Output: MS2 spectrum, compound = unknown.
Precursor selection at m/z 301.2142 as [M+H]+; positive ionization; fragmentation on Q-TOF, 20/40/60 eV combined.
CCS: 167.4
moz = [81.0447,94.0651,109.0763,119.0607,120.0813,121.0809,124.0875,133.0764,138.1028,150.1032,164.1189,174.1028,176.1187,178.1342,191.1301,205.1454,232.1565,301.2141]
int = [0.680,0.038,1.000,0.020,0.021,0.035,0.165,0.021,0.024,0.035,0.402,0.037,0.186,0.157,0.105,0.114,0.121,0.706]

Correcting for [M+H]+, the parent compound comes out at 301.2142 - 1.0073 = 300.2069 Da.
For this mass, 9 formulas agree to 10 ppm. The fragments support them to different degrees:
C13H25FN6O -1.5 ppm, 80%
C16H24N6 +2.3 ppm, 99%
C15H29ClN4 -3.8 ppm, 60%
C13H28N6S -9.0 ppm, 80%
Note: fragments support C16H24N6 best. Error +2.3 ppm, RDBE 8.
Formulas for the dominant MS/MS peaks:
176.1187 C10H14N3+, loss of C6H11N3
164.1189 C9H14N3+, loss of C7H11N3
124.0875 C6H10N3+, loss of C10H15N3
109.0763 C6H9N2+, loss of C10H16N4
81.0447 C4H5N2+, loss of C12H20N4
Structural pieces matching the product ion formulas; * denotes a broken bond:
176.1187 *C1CCCN1Cc1ccnn1CC
124.0875 *c1ccc(N(C)C)nn1
109.0763 *Cc1ccnn1CC
Confirmed: CCn1nccc1CN1CCCC1c1ccc(N(C)C)nn1 (C16H24N6).
